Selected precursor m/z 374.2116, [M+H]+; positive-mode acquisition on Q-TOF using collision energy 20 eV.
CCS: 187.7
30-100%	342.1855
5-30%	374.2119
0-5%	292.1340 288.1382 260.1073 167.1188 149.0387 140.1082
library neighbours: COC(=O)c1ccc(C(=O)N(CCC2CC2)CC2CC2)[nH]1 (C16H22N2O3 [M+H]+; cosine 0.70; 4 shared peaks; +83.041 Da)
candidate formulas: C18H27N7S (-1.5 ppm), C17H31N3O4S (+2.1 ppm), C16H34Cl2FN3O (-5.3 ppm), C18H32NO5P (+6.7 ppm), C17H28FN3O5 (+8.1 ppm); 53 CHNOPSFCl formulas within 10 ppm
formula: C17H31N3O4S
smiles: COC(C(=O)N1CCN(S(=O)(=O)N(C)C2CCCCC2)CC1)C1CC1
